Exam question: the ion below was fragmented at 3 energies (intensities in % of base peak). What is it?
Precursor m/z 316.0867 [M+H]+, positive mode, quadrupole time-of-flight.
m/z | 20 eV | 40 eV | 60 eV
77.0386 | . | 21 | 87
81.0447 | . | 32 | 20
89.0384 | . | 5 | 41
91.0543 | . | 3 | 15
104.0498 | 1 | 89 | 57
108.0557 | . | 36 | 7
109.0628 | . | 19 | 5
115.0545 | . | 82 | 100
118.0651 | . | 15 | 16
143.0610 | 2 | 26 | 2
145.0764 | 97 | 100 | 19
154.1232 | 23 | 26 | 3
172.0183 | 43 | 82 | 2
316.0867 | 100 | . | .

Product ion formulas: 145.0764 C9H9N2+; 143.0610 C9H7N2+; 108.0557 C5H6N3+; 81.0447 C4H5N2+; 77.0386 C6H5+
Neutral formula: C14H13N5O2S
Predicted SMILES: c1cccc(-n2cc(S(=O)(=O)Nc3nccc(C)n3)cn2)c1
